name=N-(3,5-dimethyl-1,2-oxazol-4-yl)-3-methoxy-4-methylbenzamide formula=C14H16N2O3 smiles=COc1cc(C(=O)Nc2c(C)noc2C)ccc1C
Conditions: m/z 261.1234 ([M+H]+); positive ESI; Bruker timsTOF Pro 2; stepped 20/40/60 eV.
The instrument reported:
abundant (over 30%) | 91.055 [C7H7+] 149.061 [C9H9O2+]
less abundant (5 to 30%) | 77.039 [C6H5+] 121.065 [C8H9O+]
low abundance (up to 5%) | 105.032 [C7H5O+] 106.041 [C7H6O+] 106.049 197.059 219.117 220.119
